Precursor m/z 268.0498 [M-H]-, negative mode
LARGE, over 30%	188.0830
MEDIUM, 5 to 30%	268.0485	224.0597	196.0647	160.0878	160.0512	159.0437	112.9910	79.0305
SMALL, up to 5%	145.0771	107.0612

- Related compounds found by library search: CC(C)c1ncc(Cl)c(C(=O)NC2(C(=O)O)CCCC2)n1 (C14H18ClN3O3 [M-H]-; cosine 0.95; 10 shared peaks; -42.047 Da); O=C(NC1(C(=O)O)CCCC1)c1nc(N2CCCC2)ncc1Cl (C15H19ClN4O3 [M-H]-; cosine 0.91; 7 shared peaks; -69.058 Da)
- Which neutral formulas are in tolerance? C11H12ClN3O3 (+1.3 ppm), C9H11N5O3S (-4.4 ppm), C7H5F2N9O (-5.3 ppm), C10H17Cl2NO3 (-5.5 ppm); 27 CHNOPSFCl formulas within 10 ppm
- Give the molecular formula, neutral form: C11H12ClN3O3
- What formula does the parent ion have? C11H11ClN3O3-
- Which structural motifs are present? carboxylic acid; amide; pyrimidine; aryl chloride
- Translate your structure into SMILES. O=C(NC1(C(=O)O)CCCC1)c1ncncc1Cl
- MS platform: Bruker timsTOF Pro 2
- Collision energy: stepped 20/40/60 eV
- Collision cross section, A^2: 161.4
